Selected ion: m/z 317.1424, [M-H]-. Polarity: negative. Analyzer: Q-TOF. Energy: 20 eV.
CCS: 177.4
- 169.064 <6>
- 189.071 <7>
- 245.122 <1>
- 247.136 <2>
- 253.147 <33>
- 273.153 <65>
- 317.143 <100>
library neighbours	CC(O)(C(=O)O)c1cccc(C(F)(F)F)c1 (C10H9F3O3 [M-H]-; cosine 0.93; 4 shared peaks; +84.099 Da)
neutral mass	318.1492
formula	C16H19FN4O2
neutral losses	CO2 (carbon dioxide) to 273.153
groups	carboxylic acid, tertiary amine, benzene ring, aryl fluoride
smiles	CCC(C(=O)O)N1CCn2c(Cc3ccccc3F)nnc2C1
